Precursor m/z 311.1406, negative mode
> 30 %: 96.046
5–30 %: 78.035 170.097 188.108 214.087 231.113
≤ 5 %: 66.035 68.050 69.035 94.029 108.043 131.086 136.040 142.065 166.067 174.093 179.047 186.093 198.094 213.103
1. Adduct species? [M-H]-
2. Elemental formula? C18H20N2O3
3. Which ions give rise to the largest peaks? 231.113 C13H15N2O2-; 170.097 C12H12N-; 96.046 C5H6NO-
4. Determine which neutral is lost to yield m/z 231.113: C5H4O
5. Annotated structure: O=C(CNC(=O)c1ccc2c(c1)CCCC2)NCc1ccco1
6. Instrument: Bruker timsTOF Pro 2
7. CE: 40 eV
8. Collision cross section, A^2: 183.7
